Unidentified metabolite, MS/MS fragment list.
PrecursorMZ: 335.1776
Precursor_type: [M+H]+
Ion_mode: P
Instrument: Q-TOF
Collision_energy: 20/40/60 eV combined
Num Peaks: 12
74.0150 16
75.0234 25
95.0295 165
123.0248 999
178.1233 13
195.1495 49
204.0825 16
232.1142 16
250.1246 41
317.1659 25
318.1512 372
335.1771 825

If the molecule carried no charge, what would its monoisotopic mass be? 334.1693. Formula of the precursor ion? C18H24FN2O3+. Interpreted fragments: 318.1512 C18H21FNO3+, 123.0248 C7H4FO+, 95.0295 C6H4F+. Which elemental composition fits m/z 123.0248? C7H4FO+. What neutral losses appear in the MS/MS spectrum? H3N (ammonia) to 318.1512. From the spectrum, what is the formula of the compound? C18H23FN2O3. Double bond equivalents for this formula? 8. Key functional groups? amide, benzene ring, piperidine, aryl fluoride. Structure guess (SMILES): C1(C(N)=O)CCOC1CC1CCN(C(=O)c2ccccc2F)CC1.
